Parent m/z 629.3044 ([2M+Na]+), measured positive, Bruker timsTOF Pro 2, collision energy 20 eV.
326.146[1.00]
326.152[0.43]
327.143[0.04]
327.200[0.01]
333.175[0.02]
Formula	C16H21N3O3
Rdbe	8
